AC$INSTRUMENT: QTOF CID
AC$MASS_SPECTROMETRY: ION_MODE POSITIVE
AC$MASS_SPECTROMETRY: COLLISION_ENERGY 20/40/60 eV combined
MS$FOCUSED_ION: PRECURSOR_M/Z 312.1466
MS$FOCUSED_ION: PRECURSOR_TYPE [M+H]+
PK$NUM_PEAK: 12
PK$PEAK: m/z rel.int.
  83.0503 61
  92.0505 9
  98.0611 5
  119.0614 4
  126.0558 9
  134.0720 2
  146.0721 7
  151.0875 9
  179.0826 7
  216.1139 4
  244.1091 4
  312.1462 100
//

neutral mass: 311.1382
precursor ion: C16H18N5O2+
fragments: 151.0875 C8H11N2O+; 146.0721 C8H8N3+; 119.0614 C7H7N2+; 92.0505 C6H6N+; 83.0503 C5H7O+
formula: C16H17N5O2
rdbe: 11
groups: pyridine; pyrazole
smiles: Cc1cccnc1-c1noc(C2OCCC2Cn2cccn2)n1
